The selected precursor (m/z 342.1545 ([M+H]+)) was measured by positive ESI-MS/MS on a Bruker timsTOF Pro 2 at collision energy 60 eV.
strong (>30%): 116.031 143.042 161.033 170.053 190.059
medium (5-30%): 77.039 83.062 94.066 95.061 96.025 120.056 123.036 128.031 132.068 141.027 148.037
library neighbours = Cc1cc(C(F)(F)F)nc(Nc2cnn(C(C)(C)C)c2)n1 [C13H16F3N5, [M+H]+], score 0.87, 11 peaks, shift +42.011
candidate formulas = C16H23NO7 (-0.7 ppm), C15H18F3N5O (+2.6 ppm), C13H24FNO8 (-4.0 ppm); 43 CHNOPSFCl formulas within 10 ppm
formula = C15H18F3N5O
fragments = 190.059 C7H7F3N3+; 161.033 C6H4F3N2+; 128.031 C6H4F2N+; 95.061 C5H7N2+; 83.062 C4H7N2+
smiles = Cc1cc(C(F)(F)F)nc(N2CC(CO)C(c3cnn(C)c3)C2)n1
